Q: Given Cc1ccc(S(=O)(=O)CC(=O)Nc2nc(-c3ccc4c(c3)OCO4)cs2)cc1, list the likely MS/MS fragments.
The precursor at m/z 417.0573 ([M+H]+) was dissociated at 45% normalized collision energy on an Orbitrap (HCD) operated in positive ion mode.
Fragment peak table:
Peak m/z	RA
91.0542	3
109.0647	4
119.0603	7
139.0212	2
155.0161	12
163.0325	5
191.0274	7
220.0304	33
221.0381	100
244.0304	2
247.0175	7
